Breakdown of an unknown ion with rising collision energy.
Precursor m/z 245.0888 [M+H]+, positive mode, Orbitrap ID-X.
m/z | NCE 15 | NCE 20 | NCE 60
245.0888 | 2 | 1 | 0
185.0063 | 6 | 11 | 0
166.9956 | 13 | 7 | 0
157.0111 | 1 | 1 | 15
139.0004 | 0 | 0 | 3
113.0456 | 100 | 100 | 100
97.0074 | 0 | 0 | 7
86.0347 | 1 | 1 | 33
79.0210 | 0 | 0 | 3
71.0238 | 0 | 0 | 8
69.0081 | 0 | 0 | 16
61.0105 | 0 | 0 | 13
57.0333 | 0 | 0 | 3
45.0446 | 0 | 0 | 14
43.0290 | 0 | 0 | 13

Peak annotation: 113.0456 C3H5N4O+. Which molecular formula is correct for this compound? C8H12N4O5. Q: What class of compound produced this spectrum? Organooxygen compounds / Carbohydrates and carbohydrate conjugates. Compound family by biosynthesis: Carbohydrates > Nucleosides. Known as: 5-azacytidine. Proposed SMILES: Nc1ncn(C2OC(CO)C(O)C2O)c(=O)n1. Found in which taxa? Streptomyces sparsogenes.
